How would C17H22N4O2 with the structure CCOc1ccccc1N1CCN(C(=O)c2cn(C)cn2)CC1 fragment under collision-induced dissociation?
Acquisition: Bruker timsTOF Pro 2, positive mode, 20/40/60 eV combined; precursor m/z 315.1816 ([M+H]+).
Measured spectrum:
#,m/z,Abundance,ion
1,109.040,100,C5H5N2O+
2,152.082,61,C7H10N3O+
3,315.182,51,C17H23N4O2+
4,178.098,21,C9H12N3O+
5,272.140,16,C15H18N3O2+
6,108.056,9,C5H6N3+
7,81.045,5,C4H5N2+
8,120.045,2,C7H6NO+
Collision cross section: 177.5
